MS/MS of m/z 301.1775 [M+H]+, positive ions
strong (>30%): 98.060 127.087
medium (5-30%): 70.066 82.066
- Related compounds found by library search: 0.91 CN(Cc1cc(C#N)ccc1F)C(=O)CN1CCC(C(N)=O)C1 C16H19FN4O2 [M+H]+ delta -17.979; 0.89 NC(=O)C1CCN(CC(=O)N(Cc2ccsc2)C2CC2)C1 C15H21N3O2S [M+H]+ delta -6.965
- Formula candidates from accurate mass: C15H20N6O (+1.2 ppm), C20H22F2 (+4.2 ppm), C17H26F2S (-7.0 ppm), C9H25ClN6O3 (+8.5 ppm); 21 CHNOPSFCl formulas within 10 ppm
- Give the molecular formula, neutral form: C15H20N6O
- Compound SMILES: Cc1cccc(C)c1-n1nnnc1CN1CCC(C(N)=O)C1
- Instrument: Bruker timsTOF Pro 2
- Collision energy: 20/40/60 eV combined
- Collision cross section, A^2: 169.0
